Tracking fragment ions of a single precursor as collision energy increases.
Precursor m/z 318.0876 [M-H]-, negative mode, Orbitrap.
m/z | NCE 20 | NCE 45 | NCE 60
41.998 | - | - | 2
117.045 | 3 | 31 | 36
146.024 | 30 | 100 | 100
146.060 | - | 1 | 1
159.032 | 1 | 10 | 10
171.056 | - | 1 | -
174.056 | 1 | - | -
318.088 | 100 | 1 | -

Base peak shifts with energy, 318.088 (C18H12N3O3-) first, then 146.024 (C8H4NO2-) at the top of the ramp.
1. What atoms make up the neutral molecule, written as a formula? C18H13N3O3
2. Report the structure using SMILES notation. CC(C(=O)Nc1ccccc1C#N)N1C(=O)c2ccccc2C1=O
